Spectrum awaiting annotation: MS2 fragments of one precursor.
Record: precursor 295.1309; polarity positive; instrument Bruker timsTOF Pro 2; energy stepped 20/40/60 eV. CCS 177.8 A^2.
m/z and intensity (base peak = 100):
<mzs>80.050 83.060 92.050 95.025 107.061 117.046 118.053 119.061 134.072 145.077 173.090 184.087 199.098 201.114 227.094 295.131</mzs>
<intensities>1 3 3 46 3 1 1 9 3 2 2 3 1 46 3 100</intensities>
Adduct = [M+H]+
Neutral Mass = 294.1229
Fragments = 227.094 C12H11N4O+; 201.114 C11H13N4+; 184.087 C11H10N3+; 95.025 C4H3N2O+; 92.050 C6H6N+
Formula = C15H14N6O
Smiles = c1(NC(=O)c2cn[nH]c2)cccc(-c2nc(C3CC3)n[nH]2)c1
